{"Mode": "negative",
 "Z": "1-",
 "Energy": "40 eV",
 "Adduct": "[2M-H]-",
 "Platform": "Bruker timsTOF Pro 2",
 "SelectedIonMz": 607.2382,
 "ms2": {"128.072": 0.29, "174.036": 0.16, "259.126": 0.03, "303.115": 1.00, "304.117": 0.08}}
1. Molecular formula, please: C16H17FN2O3
2. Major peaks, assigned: 303.115 C16H16FN2O3-; 174.036 C10H5FNO-; 128.072 C6H10NO2-
3. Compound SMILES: CC1(C(=O)O)CCN(C(=O)Cc2c[nH]c3cc(F)ccc23)C1
